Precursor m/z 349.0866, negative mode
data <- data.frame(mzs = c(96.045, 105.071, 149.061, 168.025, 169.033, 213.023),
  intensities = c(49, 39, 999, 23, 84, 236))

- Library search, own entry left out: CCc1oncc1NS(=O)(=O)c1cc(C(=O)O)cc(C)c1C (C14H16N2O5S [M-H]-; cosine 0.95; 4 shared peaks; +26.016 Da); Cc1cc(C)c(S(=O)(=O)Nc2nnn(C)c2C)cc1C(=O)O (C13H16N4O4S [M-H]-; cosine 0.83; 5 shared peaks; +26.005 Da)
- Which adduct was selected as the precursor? [M-H]-
- Formulas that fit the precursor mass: C16H18N2O5S (+0.7 ppm), C18H15N4O2P (+1.8 ppm), C9H15F5N6OS (-2.7 ppm), C13H20Cl2N4O3 (+7.5 ppm); 111 CHNOPSFCl formulas within 10 ppm
- Neutral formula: C16H18N2O5S
- MS2 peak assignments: 213.023 C9H9O4S-, 169.033 C8H9O2S-, 149.061 C9H9O2-, 105.071 C8H9-, 96.045 C5H6NO-
- Double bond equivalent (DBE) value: 9
- Anyone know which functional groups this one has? carboxylic acid; sulfonamide; benzene ring
- Candidate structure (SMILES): Cc1cc(C)c(S(=O)(=O)Nc2c(C)noc2C2CC2)cc1C(=O)O
- MS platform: Bruker timsTOF Pro 2
- Energy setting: 40 eV
- CCS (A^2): 178.3
